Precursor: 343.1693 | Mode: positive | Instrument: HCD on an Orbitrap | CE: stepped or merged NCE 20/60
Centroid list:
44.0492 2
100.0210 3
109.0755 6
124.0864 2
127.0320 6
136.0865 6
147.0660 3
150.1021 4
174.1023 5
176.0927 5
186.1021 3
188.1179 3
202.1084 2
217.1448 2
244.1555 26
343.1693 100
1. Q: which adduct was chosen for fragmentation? [M+H]+
2. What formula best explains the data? C17H22N6S
3. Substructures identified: aniline nitrogen, pyrrolidine, pyrimidine
4. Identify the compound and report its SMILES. Cc1ncnc(N2CC3CN(c4nc(C5CC5)ns4)CC3C2)c1C
